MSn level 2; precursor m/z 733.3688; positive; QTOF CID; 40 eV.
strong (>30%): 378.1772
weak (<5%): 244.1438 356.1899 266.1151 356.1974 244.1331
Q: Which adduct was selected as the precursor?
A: [2M+Na]+
Q: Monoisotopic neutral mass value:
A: 355.1896
Q: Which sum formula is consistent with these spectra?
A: C20H25N3O3
Q: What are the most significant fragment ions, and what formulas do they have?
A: 244.1438 C14H18N3O+
Q: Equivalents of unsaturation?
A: 10
Q: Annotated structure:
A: CC(C)c1noc(C23CCCC2CN(Cc2ccccc2C(=O)O)C3)n1
